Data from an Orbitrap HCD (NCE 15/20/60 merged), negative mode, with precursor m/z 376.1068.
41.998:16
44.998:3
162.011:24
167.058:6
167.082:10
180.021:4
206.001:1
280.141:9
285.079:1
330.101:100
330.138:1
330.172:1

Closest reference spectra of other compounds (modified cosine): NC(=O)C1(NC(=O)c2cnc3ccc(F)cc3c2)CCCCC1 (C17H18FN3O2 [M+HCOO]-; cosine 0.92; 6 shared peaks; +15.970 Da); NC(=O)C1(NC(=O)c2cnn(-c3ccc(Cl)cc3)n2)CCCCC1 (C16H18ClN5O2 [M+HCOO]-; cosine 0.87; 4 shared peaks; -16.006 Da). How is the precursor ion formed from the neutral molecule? [M+HCOO]-. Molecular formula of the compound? C17H18ClN3O2. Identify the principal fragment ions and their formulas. 330.101 C17H17ClN3O2-, 167.082 C8H11N2O2-, 162.011 C9H5ClN-, 41.998 CNO-. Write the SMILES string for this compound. C1CCCCC1(NC(=O)c1ccc(Cl)c2ncccc12)C(N)=O. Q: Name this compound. N-(1-carbamoylcyclohexyl)-8-chloroquinoline-5-carboxamide.
